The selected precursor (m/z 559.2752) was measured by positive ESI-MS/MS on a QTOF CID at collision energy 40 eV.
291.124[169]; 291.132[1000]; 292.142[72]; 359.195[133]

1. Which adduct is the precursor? [2M+Na]+
2. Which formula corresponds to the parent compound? C13H20N2O4
3. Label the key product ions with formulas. 291.132 C13H20N2NaO4+
4. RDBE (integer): 5
